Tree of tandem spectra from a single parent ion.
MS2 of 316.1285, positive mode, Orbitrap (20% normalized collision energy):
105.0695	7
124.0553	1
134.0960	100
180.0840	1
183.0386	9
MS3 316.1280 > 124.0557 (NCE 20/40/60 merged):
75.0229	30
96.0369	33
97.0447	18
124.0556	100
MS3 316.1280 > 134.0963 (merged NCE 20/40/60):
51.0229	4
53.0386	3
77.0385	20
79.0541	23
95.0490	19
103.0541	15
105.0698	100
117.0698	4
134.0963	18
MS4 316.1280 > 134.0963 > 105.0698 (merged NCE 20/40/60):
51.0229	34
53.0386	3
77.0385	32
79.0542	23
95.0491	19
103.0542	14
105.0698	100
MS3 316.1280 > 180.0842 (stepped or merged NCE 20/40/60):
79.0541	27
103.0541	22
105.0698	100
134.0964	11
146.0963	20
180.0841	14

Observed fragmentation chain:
C17H19FN3S+ -(C10H12N2S)-> C7H7FN+
C17H19FN3S+ -(C8H7FN2S)-> C9H12N+ -(CH3N)-> C8H9+
ADDUCT	[M+H]+
FORMULA	C17H18FN3S
SMILES	c1cc(N2CN(CCc3ccccc3)CNC2=S)ccc1F
